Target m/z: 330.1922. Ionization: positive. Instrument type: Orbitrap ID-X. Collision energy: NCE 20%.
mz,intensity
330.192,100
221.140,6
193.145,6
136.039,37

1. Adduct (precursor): [M+H]+
2. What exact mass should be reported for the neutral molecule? 329.1852
3. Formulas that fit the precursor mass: C17H23N5O2 (-0.8 ppm), C14H27ClF3N3 (+1.1 ppm), C12H24ClN9 (+1.8 ppm), C12H26F3N5S (-3.6 ppm), C14H29F2NO3S (+4.0 ppm); 13 CHNOPSFCl formulas within 5 ppm
4. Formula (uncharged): C17H23N5O2
5. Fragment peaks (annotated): 221.140 C11H17N4O+; 193.145 C10H17N4+; 136.039 C7H6NO2+
6. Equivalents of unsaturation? 9
7. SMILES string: CCCn1cnnc1C1CCN(C(=O)c2ccc(OC)nc2)CC1
8. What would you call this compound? 2-METHOXY-5-[4-(4-PROPYL-4H-1,2,4-TRIAZOL-3-YL)PIPERIDINE-1-CARBONYL]PYRIDINE
